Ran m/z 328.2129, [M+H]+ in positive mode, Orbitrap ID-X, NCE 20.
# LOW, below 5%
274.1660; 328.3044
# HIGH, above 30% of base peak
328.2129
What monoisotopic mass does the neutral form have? 327.2059. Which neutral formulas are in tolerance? C18H25N5O (-0.9 ppm), C13H25F4N5 (+3.1 ppm), C17H29NO5 (+3.2 ppm); 9 CHNOPSFCl formulas within 5 ppm. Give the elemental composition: C18H25N5O. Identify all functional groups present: amide, pyridine, pyrimidine. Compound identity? N-(CYCLOPROPYLMETHYL)-4-(DIETHYLAMINO)-5,7-DIMETHYLPYRIDO[2,3-D]PYRIMIDINE-2-CARBOXAMIDE. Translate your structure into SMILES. c12nc(C)cc(C)c1c(N(CC)CC)nc(C(=O)NCC1CC1)n2.
